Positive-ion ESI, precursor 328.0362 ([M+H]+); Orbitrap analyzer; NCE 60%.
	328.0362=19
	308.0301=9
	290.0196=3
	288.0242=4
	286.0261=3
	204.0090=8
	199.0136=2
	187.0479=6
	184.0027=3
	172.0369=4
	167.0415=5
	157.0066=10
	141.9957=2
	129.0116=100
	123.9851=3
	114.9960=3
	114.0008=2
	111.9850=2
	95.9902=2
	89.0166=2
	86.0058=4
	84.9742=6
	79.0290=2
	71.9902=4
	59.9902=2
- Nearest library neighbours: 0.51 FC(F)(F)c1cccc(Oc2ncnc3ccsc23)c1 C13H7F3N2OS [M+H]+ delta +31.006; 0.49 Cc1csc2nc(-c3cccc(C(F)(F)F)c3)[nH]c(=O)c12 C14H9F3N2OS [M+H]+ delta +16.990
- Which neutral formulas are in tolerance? C13H8F3N3O2S (0.0 ppm), C7H16ClF2N3O3S2 (-0.1 ppm), C11H2F5N7 (-0.8 ppm), C10H12ClF6NS (+1.9 ppm); 43 CHNOPSFCl formulas within 5 ppm
- Which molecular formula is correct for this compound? C13H8F3N3O2S
- Identify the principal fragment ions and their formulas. 308.0301 C13H8F2N3O2S+; 290.0196 C13H6F2N3OS+; 288.0242 C13H7FN3O2S+
- Give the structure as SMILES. O=c1cc(O)[nH]c2nc(Nc3cccc(C(F)(F)F)c3)sc12
